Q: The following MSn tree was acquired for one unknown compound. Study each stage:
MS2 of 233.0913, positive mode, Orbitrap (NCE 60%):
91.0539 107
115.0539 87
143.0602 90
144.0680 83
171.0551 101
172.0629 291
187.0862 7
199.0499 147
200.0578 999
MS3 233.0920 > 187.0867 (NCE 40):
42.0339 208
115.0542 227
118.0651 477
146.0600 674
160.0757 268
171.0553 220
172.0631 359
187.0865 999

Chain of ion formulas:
C12H13N2O3+ -(CH2O2)-> C11H11N2O+
{"adduct": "[M+H]+", "formula": "C12H12N2O3", "smiles": "COc1ccccc1-c1nn(C)cc1C(=O)O"}
